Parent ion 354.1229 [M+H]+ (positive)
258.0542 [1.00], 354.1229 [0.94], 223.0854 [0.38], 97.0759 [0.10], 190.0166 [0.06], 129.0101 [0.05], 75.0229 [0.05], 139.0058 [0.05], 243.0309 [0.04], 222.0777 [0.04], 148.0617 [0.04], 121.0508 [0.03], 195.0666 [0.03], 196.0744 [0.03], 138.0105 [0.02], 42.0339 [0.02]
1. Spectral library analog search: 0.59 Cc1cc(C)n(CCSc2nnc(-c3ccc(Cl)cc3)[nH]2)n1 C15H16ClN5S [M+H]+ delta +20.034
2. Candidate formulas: C17H16ClN7 (+0.1 ppm), C11H23ClF3N3O2S (+1.3 ppm), C10H22ClF2N3O6 (-2.5 ppm); 40 CHNOPSFCl formulas within 5 ppm
3. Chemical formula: C17H16ClN7
4. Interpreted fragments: 258.0542 C12H9ClN5+, 243.0309 C11H6ClN5+, 223.0854 C12H9N5+, 97.0759 C5H9N2+, 75.0229 C6H3+
5. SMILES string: Cc1cc(C)n(-c2nc(Nc3ccc(Cl)cc3)c3ncn(C)c3n2)n1
6. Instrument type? Orbitrap ID-X, MSn scans merged into one pseudo-MS2
7. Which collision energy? stepped or merged NCE 15/20/40/45/60
